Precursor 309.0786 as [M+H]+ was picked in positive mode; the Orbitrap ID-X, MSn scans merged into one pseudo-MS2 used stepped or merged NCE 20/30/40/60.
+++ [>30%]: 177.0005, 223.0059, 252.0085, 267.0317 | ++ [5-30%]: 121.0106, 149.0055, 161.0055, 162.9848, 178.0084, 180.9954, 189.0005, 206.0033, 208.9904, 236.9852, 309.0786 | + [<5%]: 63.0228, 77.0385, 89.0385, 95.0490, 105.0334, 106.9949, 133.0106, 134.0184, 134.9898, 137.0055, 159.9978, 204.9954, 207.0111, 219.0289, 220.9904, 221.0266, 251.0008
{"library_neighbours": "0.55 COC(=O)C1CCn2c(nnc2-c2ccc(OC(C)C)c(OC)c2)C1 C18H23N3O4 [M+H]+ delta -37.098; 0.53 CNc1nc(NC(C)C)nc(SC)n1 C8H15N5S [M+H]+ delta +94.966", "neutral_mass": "308.0718", "formula": "C15H16O5S", "fragments": "267.0317 C12H11O5S+; 252.0085 C11H8O5S+; 223.0059 C10H7O4S+", "neutral_losses": "C3H6 (propene) to 267.0317", "diagnostic_ions": "77.0385 = phenyl", "smiles": "COc1ccc2cc(C(=O)OC(C)C)sc(=O)c2c1OC"}
